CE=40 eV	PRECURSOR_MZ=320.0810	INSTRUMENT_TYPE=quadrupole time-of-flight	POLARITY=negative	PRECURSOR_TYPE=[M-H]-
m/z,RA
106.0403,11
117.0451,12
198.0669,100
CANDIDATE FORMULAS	C15H16ClN3O3 (+0.8 ppm), C10H21F2NO4S2 (+0.8 ppm), C7H21Cl2N7OS (-7.0 ppm); 67 CHNOPSFCl formulas within 10 ppm
FORMULA	C15H16ClN3O3
FRAGMENTS	198.0669 C11H8N3O-, 106.0403 C5H4N3-
SMILES	CC(CNC(=O)c1cn(C)nc1-c1ccccc1Cl)C(=O)O
